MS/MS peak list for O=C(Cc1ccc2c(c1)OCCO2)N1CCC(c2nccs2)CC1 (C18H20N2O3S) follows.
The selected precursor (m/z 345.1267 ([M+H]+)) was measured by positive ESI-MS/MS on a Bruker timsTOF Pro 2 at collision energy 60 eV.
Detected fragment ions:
<pre>
77.0391:21 (C6H5+)
82.0656:16 (C5H8N+)
86.0065:9 (C3H4NS+)
91.0548:8 (C7H7+)
93.0705:8 (C7H9+)
105.0340:13 (C7H5O+)
121.0653:15 (C8H9O+)
123.0445:37 (C7H7O2+)
124.0219:8 (C6H6NS+)
126.0377:8 (C6H8NS+)
131.0495:7 (C9H7O+)
137.0295:11 (C7H7NS+)
149.0601:100 (C9H9O2+)
152.0533:38 (C8H10NS+)
167.0642:12 (C8H11N2S+)
169.0798:14 (C8H13N2S+)
</pre>
CCS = 183.1
